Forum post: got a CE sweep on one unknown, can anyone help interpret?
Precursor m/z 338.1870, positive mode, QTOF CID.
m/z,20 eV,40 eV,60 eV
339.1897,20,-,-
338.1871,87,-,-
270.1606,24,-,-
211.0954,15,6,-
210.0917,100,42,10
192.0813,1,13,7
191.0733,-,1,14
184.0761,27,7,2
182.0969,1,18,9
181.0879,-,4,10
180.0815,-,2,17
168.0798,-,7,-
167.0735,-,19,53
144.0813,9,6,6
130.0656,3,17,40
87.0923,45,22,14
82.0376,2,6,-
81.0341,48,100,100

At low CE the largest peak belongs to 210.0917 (C14H12NO+); by high CE, 81.0341 (C5H5O+) is largest.
Precursor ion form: [M+H]+. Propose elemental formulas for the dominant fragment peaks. 270.1606 C16H20N3O+, 210.0917 C14H12NO+, 184.0761 C12H10NO+, 130.0656 C9H8N+, 87.0923 C4H11N2+, 81.0341 C5H5O+. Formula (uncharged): C20H23N3O2. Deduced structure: O=C(CCc1c[nH]c2ccccc12)N1CCN(Cc2ccco2)CC1.
